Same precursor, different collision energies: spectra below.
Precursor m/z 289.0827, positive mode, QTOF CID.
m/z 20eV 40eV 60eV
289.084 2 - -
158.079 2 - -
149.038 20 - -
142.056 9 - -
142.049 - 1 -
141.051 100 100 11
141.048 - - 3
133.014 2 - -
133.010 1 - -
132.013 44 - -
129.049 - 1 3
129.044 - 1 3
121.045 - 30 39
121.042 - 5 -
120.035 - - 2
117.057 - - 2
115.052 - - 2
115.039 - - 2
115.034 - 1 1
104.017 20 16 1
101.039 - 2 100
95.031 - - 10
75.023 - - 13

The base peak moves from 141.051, C8H7F2+, at the lowest energy to 101.039, C8H5+, at the highest.
Adduct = [M+H]+
Fragments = 141.051 C8H7F2+; 132.013 C4H6NO2S+; 121.045 C8H6F+; 104.017 C3H6NOS+; 101.039 C8H5+; 75.023 C6H3+
Formula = C12H14F2N2O2S
Smiles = CC(NC(=O)CSCC(N)=O)c1ccc(F)cc1F
Name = 2-[(carbamoylmethyl)sulfanyl]-N-[1-(2,4-difluorophenyl)ethyl]acetamide
